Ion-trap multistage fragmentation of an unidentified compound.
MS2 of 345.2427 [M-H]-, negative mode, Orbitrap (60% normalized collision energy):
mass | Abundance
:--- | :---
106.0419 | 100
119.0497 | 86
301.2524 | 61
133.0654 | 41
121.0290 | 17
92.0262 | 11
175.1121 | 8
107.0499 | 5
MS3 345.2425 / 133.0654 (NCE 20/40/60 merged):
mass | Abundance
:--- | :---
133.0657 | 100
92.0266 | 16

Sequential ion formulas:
C22H33O3-, minus C13H24O2 gives C9H9O-
Question: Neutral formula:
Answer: C22H34O3
Question: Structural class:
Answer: Benzene and substituted derivatives / Benzoic acids and derivatives
Question: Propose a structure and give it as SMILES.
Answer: c1(O)cccc(CCCCCCCC=CCCCCCC)c1C(=O)O
Question: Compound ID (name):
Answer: Ginkgolic acid
Question: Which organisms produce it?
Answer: Ginkgo biloba, Anacardium occidentale
